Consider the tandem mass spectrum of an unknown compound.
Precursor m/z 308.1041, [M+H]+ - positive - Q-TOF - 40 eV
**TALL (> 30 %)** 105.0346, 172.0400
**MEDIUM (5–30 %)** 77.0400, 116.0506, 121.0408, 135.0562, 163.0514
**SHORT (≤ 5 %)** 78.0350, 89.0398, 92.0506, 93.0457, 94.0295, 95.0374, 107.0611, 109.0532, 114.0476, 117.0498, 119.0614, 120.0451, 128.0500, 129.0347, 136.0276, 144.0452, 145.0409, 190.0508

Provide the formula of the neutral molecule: C17H13N3O3
DBE: 13
Canonical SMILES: O=C(c1cc(-c2ccccc2)on1)N1CCOc2ncccc21
